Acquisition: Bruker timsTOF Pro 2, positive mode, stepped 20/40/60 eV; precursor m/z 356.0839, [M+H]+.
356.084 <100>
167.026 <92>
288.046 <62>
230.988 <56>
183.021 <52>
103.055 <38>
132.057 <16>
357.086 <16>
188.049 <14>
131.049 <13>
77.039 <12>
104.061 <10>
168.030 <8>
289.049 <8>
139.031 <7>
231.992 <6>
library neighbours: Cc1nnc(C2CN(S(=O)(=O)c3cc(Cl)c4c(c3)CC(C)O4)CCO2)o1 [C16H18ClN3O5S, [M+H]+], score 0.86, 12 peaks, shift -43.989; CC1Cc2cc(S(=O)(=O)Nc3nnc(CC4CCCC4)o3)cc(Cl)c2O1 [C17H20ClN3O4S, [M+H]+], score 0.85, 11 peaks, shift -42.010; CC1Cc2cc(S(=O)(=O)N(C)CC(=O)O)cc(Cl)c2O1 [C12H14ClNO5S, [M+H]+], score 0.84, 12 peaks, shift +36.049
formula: C15H18ClN3O3S
fragments: 288.046 C12H15ClNO3S+; 230.988 C9H8ClO3S+; 167.026 C9H8ClO+; 139.031 C8H8Cl+; 131.049 C9H7O+; 103.055 C8H7+; 77.039 C6H5+
rdbe: 8
smiles: CC1Cc2cc(S(=O)(=O)N(C)CCn3cccn3)cc(Cl)c2O1
